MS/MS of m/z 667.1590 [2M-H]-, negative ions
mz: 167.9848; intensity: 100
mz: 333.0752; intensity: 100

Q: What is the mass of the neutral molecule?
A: 334.0824
Q: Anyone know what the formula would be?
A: C11H13F3N6OS
Q: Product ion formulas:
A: 167.9848 C3HF3N3S-
Q: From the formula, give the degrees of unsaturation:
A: 7
Q: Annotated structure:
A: CC(C)Cn1cc(NC(=O)Nc2nnc(C(F)(F)F)s2)cn1
Q: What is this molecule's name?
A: 3-[1-(2-methylpropyl)-1H-pyrazol-4-yl]-1-[5-(trifluoromethyl)-1,3,4-thiadiazol-2-yl]urea
Q: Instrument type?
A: Bruker timsTOF Pro 2
Q: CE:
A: 40 eV
Q: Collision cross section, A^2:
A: 256.0
